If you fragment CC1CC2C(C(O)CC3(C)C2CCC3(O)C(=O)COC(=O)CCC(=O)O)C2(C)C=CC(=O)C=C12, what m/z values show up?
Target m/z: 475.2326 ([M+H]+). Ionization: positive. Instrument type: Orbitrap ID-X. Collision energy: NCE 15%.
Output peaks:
135.0804, 313 C9H11O+ / 161.0960, 595 C11H13O+ / 253.1585, 482 C18H21O+ / 279.1742, 296 C20H23O+ / 303.1746, 459 C22H23O+
321.1850, 1000 C22H25O2+ / 339.1954, 816 C22H27O3+ / 457.2219, 474 C26H33O7+
